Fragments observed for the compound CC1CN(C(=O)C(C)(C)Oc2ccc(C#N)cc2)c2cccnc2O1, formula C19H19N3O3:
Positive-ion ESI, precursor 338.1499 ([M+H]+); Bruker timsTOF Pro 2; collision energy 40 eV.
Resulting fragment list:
above 30% of base peak: 95.037 [C5H5NO+] / 150.080 [C8H10N2O+]
5-30%: 110.049 [C5H6N2O+] / 120.045 [C7H6NO+] / 121.042 [C6H5N2O+] / 123.069 [C7H9NO+] / 133.077 [C8H9N2+] / 149.072 [C8H9N2O+] / 160.077 [C10H10NO+]
below 5%: 94.029 [C5H4NO+] / 109.053 [C6H7NO+] / 205.098 [C11H13N2O2+] / 219.113 [C12H15N2O2+]
